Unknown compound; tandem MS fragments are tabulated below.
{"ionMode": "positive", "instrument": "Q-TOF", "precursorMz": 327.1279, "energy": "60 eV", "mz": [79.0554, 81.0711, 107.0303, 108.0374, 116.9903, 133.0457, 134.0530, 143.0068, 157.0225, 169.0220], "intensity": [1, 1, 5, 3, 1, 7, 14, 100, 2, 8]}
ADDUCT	[M+H]+
FORMULA	C16H20ClFN2O2
SMILES	c1(F)c(Cl)cccc1C1(CNC(=O)CNC(C)=O)CCCC1
NAME	N-{[1-(3-chloro-2-fluorophenyl)cyclopentyl]methyl}-2-acetamidoacetamide
